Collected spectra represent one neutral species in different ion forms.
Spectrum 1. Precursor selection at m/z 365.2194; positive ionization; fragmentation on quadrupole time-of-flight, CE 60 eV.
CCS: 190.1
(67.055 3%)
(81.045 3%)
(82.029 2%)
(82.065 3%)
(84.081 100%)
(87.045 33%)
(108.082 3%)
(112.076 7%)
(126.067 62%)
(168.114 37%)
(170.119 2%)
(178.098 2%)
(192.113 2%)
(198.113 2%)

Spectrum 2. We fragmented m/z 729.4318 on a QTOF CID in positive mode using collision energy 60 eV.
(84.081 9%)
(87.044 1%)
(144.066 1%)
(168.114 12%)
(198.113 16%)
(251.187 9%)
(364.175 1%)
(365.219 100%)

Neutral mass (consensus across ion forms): 364.2121 from 365.2194 as [M+H]+, 364.2123 from 729.4318 as [2M+H]+
Question: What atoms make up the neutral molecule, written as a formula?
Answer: C18H28N4O4
Question: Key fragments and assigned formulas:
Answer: from the [M+H]+ precursor, 168.114 C8H14N3O+, 126.067 C5H8N3O+, 112.076 C6H10NO+, 87.045 C4H7O2+, 84.081 C5H10N+
Question: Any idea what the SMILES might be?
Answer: CC(C)N(C)c1cnn(C2CCCN(C(=O)C3COCCO3)C2)c(=O)c1
